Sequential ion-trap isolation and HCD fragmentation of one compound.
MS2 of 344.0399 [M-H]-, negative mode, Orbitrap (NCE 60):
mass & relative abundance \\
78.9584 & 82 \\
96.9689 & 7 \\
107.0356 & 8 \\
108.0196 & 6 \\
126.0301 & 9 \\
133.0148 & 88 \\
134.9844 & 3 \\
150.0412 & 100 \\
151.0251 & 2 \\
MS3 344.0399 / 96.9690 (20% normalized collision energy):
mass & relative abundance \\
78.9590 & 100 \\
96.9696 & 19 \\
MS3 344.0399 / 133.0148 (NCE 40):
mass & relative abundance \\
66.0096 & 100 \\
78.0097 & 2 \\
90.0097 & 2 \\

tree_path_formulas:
C10H11N5O7P-, minus C10H9N5O3 gives H2O4P-
FORMULA: C10H12N5O7P
SMILES: NC1=NC(=O)C2N=CN(C3OC4COP(=O)(O)OC4C3O)C2=N1
